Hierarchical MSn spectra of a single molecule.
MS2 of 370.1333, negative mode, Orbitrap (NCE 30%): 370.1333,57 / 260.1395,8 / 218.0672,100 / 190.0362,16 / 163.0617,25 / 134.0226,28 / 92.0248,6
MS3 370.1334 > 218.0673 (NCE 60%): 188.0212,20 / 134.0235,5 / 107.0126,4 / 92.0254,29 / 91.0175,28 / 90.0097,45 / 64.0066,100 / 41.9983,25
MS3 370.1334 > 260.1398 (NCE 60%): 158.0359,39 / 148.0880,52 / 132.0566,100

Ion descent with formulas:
C18H20N5O2S- -(C9H12S)-> C9H8N5O2-
Which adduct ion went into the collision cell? [M-H]-. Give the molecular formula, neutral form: C18H21N5O2S. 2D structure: c1ccc(C2(C(=O)NCc3nnc4c(OCC)nccn34)CCCC2)s1.
